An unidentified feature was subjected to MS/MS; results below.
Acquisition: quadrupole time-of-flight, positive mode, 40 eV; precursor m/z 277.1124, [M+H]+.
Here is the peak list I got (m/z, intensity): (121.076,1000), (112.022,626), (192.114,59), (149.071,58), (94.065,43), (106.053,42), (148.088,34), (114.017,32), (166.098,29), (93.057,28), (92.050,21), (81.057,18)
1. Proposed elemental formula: C13H16N4OS
2. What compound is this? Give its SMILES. c1cnc(C(=O)NC(C)c2nccs2)cc1N(C)C
